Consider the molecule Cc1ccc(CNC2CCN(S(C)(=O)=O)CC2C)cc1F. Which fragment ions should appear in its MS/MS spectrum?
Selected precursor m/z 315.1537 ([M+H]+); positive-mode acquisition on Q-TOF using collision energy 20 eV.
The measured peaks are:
Major [>30%]: 315.154 [C15H24FN2O2S+] 123.061 [C8H8F+]. Moderate [5-30%]: 176.075 [C7H14NO2S+]. Minor [<5%]: 193.101.
Collision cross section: 171.5
